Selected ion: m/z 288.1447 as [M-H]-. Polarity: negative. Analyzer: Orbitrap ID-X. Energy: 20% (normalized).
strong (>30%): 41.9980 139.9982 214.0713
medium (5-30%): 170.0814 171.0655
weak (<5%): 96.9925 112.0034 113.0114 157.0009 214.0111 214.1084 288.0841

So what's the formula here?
C13H23NO6
Molecular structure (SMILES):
CC(C)(C)OC(=O)NC(CC(=O)O)C(=O)OC(C)(C)C
Which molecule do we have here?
Boc-d-asp-otbu
